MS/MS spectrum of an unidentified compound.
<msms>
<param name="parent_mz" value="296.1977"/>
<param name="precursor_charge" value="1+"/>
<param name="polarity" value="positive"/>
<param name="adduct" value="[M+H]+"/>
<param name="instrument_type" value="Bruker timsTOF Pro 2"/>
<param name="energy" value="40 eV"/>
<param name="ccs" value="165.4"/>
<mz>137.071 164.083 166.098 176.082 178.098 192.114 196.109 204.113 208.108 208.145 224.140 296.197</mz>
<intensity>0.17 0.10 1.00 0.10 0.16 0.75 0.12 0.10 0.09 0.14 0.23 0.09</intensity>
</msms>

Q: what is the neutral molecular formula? C15H25N3O3
Structure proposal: COCC1CN(c2nc(C)nc(OC)c2C)CC(C)(C)O1
